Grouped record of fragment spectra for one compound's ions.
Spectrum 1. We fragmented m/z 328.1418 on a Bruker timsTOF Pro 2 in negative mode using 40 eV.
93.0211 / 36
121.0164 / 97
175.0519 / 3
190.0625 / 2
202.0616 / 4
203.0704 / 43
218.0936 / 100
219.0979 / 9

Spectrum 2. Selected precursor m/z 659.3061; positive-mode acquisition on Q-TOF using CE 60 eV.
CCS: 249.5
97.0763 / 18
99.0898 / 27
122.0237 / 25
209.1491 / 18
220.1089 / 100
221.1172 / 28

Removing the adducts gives 329.1491 from 328.1418 as [M-H]-, 329.1494 from 659.3061 as [2M+H]+.
FORMULA: C16H19N5O3
FRAGMENTS: from the [2M+H]+ precursor, 220.1089 C11H14N3O2+; 122.0237 C6H4NO2+; 99.0898 C5H11N2+; 97.0763 C5H9N2+
SMILES: CN1CCN(C(=O)c2ccc(O)nc2)CC1c1nc(C2CC2)no1
